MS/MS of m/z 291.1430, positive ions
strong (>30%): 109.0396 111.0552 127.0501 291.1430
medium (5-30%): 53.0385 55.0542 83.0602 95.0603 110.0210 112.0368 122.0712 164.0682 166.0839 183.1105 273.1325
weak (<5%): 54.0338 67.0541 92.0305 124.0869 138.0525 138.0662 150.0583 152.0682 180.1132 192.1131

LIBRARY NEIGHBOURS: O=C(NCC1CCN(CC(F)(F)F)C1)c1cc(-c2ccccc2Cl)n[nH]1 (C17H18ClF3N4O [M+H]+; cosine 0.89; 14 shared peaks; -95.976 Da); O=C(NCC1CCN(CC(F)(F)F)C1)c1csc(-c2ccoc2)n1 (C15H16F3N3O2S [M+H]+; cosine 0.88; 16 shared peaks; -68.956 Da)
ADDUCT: [M+H]+
NEUTRAL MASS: 290.1354
FORMULA: C12H17F3N4O
FRAGMENTS: 273.1325 C12H16F3N4+, 183.1105 C7H14F3N2+, 166.0839 C7H11F3N+, 164.0682 C7H9F3N+, 122.0712 C6H8N3+, 111.0552 C5H7N2O+, 109.0396 C5H5N2O+, 95.0603 C5H7N2+
GROUPS: amide; tertiary amine; pyrrolidine; pyrazole; trifluoromethyl
SMILES: Cc1cc(C(=O)NCC2CCN(CC(F)(F)F)C2)n[nH]1
INSTRUMENT: Orbitrap ID-X
COLLISION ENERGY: NCE 20/30/60 merged
